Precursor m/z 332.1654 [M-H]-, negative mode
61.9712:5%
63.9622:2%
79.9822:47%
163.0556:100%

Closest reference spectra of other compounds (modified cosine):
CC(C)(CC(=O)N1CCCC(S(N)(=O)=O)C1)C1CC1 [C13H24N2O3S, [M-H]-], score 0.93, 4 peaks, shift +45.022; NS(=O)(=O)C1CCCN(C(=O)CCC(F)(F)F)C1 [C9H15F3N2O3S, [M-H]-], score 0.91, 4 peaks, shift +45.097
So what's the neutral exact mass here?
333.1722
What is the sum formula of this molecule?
C14H27N3O4S
Exercise: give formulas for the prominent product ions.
79.9822 H2NO2S-, 61.9712 NOS-
Structure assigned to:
1-[5-(morpholin-4-yl)pentanoyl]piperidine-3-sulfonamide
Structure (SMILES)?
C(CCN1CCOCC1)CC(=O)N1CCCC(S(N)(=O)=O)C1
Which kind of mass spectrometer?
Bruker timsTOF Pro 2
CE:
40 eV
CCS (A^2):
177.8
